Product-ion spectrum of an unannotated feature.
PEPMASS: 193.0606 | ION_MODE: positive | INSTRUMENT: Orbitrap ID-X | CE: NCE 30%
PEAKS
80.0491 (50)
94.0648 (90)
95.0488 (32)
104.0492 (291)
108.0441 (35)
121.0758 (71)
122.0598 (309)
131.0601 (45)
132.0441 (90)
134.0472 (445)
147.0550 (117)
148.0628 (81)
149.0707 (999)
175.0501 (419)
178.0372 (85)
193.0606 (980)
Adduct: [M+H]+
Neutral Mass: 192.0535
Precursor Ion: C9H9N2O3+
Fragments: 175.0501 C9H7N2O2+; 149.0707 C8H9N2O+; 147.0550 C8H7N2O+; 134.0472 C7H6N2O+; 132.0441 C8H6NO+
Neutral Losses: H2O (water) to 175.0501; CO2 (carbon dioxide) to 149.0707; CH2O2 (formic acid (or H2O + CO)) to 147.0550
Formula: C9H8N2O3
Rdbe: 7
Groups: carboxylic acid; phenol; benzene ring; pyrazole
Smiles: Cn1ncc2cc(C(=O)O)cc(O)c21
Name: 7-hydroxy-1-methyl-1H-indazole-5-carboxylic acid
